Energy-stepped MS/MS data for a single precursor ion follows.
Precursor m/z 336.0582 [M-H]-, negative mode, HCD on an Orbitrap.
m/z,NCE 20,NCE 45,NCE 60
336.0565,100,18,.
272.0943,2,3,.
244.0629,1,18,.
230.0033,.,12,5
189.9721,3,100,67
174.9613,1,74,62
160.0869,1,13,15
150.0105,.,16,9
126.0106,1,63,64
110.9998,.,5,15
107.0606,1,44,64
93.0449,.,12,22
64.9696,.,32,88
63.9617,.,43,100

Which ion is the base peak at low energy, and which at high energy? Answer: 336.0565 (C15H15ClN3O2S-) and 63.9617 (O2S-), respectively.
{"formula": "C15H16ClN3O2S", "smiles": "O=S(=O)(NC1CCN(c2ccccn2)C1)c1cccc(Cl)c1"}
